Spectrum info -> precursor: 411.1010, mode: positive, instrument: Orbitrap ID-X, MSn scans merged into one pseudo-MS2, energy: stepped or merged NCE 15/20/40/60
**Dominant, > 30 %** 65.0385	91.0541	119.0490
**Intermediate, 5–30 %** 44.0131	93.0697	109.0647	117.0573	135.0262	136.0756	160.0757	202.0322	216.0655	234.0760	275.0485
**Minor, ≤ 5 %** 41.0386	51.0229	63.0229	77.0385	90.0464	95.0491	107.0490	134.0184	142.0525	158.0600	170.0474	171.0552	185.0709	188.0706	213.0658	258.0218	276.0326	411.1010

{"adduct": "[M+H]+", "fragments": "136.0756 C8H10NO+; 119.0490 C8H7O+; 109.0647 C7H9O+; 93.0697 C7H9+; 91.0541 C7H7+", "formula": "C21H18N2O5S", "rdbe": "14", "smiles": "COc1ccc(-c2ccc(C(=O)O)o2)c(NC(=S)NC(=O)c2ccccc2C)c1"}
